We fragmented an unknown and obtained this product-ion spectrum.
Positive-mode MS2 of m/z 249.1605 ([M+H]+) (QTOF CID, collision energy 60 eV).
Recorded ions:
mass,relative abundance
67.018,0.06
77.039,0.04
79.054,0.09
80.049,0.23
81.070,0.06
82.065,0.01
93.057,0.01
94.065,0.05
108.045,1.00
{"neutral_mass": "248.1525", "precursor_ion": "C14H21N2O2+", "fragments": "108.045 C6H6NO+; 81.070 C6H9+; 80.049 C5H6N+; 79.054 C6H7+; 67.018 C4H3O+", "formula": "C14H20N2O2", "rdbe": "6", "smiles": "Cc1[nH]ccc1C(=O)N1CCOC2(CCCC2)C1", "name": "9-(2-methyl-1H-pyrrole-3-carbonyl)-6-oxa-9-azaspiro[4.5]decane"}
